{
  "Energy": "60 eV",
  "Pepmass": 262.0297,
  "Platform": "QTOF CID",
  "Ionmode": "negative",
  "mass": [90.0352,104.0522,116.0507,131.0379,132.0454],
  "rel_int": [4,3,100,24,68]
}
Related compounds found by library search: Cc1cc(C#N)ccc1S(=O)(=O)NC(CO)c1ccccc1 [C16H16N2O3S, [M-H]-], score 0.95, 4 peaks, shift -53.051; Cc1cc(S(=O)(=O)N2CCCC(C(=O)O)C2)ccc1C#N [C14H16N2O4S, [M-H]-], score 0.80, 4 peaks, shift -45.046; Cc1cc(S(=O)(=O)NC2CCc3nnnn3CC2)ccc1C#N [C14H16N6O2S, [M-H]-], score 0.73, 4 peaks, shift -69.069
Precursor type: [M-H]-
Formula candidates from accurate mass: C11H9N3O3S (+2.0 ppm), C5H12Cl2FN5O2 (+6.7 ppm), C13H7F2NO3 (-9.2 ppm); 36 CHNOPSFCl formulas within 10 ppm
Give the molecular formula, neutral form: C11H9N3O3S
Determine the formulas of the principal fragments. 116.0507 C8H6N-; 104.0522 C7H6N-
Inferred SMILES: Cc1cc(C#N)ccc1S(=O)(=O)Nc1ccon1
Library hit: 4-cyano-2-methyl-N-(1,2-oxazol-3-yl)benzene-1-sulfonamide
